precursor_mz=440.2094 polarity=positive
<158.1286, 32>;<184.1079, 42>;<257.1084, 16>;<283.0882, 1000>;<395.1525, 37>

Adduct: [M+H]+
Formula: C23H26FN5O3
Smiles: Cc1[nH]c(C=C2C(=O)Nc3ccc(F)cc32)c(C)c1C(=O)NC1CCN(C(=O)N(C)C)C1
Name: Vorolanib
Instrument: Orbitrap ID-X
Collision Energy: NCE 20
